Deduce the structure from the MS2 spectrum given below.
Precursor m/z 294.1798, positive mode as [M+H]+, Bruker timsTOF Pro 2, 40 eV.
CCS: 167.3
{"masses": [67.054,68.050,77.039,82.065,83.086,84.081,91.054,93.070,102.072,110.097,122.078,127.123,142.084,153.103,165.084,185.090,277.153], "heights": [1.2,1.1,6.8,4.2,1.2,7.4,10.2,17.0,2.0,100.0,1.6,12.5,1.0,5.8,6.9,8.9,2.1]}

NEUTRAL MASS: 293.1715
FRAGMENTS: 185.090 C6H12F3N2O+, 165.084 C6H11F2N2O+, 127.123 C7H15N2+, 110.097 C7H12N+, 93.070 C7H9+, 91.054 C7H7+, 84.081 C5H10N+, 77.039 C6H5+
DIAGNOSTIC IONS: 84.081 = tetrahydropyridinium (piperidine type)
FORMULA: C13H22F3N3O
RDBE: 3
GROUPS: secondary amine; urea; piperidine; pyrrolidine; trifluoromethyl
SMILES: CC(C)C(NC(=O)NC1CC2CCC(C1)N2)C(F)(F)F
